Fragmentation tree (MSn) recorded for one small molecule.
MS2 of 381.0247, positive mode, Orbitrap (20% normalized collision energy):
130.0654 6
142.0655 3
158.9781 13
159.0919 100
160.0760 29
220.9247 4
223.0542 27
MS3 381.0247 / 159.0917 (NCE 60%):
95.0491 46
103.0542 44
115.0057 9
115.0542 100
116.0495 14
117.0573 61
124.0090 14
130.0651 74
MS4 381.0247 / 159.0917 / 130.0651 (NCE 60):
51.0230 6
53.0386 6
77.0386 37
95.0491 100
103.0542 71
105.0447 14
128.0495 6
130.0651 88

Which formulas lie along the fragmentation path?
C15H14ClN4O2S2+, minus C5H3ClN2O2S2 gives C10H11N2+, minus CH3N gives C9H8N+
Ion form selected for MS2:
[M+H]+
Assigned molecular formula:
C15H13ClN4O2S2
Molecular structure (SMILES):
O=S(=O)(c1c(Cl)nc2sccn12)n1cc(CCN)c2ccccc21
